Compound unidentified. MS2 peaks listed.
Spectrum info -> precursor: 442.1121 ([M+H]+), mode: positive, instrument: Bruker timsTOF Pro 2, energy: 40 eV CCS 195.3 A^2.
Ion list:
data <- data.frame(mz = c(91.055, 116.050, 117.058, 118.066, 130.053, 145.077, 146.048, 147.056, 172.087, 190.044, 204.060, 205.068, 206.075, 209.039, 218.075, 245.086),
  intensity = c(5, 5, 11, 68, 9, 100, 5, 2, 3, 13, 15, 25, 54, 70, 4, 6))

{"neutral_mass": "441.1042", "precursor_ion": "C19H20N7O2S2+", "fragments": "218.075 C11H12N3S+; 206.075 C10H12N3S+; 204.060 C10H10N3S+; 190.044 C9H8N3S+; 91.055 C7H7+", "formula": "C19H19N7O2S2", "rdbe": "14", "groups": "sulfone; thioether; benzene ring", "smiles": "Cc1ccccc1-c1nnc(SCc2nnnn2-c2ccc(S(C)(=O)=O)cc2)n1C"}
